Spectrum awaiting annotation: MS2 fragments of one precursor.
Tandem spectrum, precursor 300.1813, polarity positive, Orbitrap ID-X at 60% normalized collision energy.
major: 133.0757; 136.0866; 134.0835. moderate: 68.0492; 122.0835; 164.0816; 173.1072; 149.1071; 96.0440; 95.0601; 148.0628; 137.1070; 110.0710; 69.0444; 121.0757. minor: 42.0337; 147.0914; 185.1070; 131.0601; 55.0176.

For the [M+H]+ case the neutral comes to 300.1813 - 1.0073 = 299.1740 Da.
Candidate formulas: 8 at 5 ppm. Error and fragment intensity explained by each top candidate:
C16H21N5O -2.0 ppm, 100%
C11H21F4N5 +2.4 ppm, 27%
C8H23ClFN9 -2.9 ppm, 29%
With C16H21N5O, the peak at m/z 96.0440 becomes C5H6NO+; with C8H23ClFN9 it stays unassigned.
Result: C16H21N5O explains the most MS/MS signal at -2.0 ppm, RDBE 9.
Peak-by-peak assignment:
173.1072 C11H13N2+, loss of C5H9N3O
164.0816 C8H10N3O+, loss of C8H12N2
149.1071 C9H13N2+, loss of C7H9N3O
136.0866 C7H10N3+, loss of C9H12N2O
134.0835 C8H10N2+, loss of C8H12N3O
133.0757 C8H9N2+, loss of C8H13N3O
122.0835 C7H10N2+, loss of C9H12N3O
96.0440 C5H6NO+, loss of C11H16N4
68.0492 C4H6N+, loss of C12H16N4O
Rough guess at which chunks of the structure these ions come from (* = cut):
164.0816 *C(=O)C1CCc2nc(C)nn2C1
136.0866 *C1CCc2nc(C)nn2C1
134.0835 *Nc1ccccc1N(C)C
133.0757 *Nc1ccccc1N(C)C
Best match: Cc1nc2n(n1)CC(C(=O)Nc1ccccc1N(C)C)CC2 [C16H21N5O]
